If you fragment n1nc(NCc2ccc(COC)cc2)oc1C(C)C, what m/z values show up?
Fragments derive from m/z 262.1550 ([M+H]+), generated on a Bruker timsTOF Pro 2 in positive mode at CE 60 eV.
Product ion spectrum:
65.0386 5
77.0386 29 C6H5+
79.0541 13 C6H7+
91.0546 100 C7H7+
103.0541 17 C8H7+
105.0701 16 C8H9+
119.0496 49 C8H7O+
